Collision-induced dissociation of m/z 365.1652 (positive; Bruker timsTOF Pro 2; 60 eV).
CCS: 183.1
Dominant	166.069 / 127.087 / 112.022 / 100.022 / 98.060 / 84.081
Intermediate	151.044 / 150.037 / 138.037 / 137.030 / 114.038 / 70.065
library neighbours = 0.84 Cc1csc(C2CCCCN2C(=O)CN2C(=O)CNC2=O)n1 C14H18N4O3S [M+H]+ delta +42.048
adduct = [M+H]+
formula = C17H24N4O3S
diagnostic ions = 84.081 = tetrahydropyridinium (piperidine type)
smiles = s1cc(C)nc1C1CCCCN1C(=O)CN1C(=O)NC(C)(CC)C1=O
